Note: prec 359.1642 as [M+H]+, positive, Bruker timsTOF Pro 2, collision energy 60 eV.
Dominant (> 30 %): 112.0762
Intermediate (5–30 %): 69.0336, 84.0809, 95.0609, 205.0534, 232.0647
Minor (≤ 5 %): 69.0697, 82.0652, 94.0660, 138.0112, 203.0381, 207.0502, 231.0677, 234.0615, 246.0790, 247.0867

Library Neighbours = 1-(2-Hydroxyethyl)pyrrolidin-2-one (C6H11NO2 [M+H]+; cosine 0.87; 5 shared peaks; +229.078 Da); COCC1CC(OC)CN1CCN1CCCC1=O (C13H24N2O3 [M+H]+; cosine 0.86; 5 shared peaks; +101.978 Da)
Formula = C19H23ClN4O
Fragments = 232.0647 C12H11ClN3+, 112.0762 C6H10NO+, 95.0609 C5H7N2+, 84.0809 C5H10N+, 69.0336 C4H5O+
Smiles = Cc1cc(CN(C)CCN2CCCC2=O)nc(-c2ccc(Cl)cc2)n1
